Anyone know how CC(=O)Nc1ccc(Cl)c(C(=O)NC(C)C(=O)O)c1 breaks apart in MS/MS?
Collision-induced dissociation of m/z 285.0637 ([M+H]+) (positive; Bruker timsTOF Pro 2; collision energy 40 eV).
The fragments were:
90.0340 [103] = C6H4N+
99.0000 [347]
105.0593 [32] = C7H7N+
126.0111 [772] = C6H5ClN+
126.9951 [197]
140.0271 [100] = C7H7ClN+
154.0059 [234] = C7H5ClNO+
154.9890 [72]
168.0213 [983] = C8H7ClNO+
196.0161 [999] = C9H7ClNO2+
